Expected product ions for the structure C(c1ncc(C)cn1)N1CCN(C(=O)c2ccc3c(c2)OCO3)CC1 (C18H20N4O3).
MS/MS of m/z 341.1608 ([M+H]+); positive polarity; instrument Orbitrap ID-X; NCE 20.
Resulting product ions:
149.0234;1000
341.1612;959
192.0657;138
150.1027;128
191.1293;89
298.1195;42
